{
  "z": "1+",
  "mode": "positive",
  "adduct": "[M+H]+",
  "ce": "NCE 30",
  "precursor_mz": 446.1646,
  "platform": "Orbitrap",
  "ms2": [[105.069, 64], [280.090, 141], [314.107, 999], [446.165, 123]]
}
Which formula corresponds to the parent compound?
C24H23N5O2S
Suggested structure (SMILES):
Cc1cccc(CC(=O)Nc2cc(-c3cccs3)nn2-c2nc(=O)c3c([nH]2)CCCC3)c1
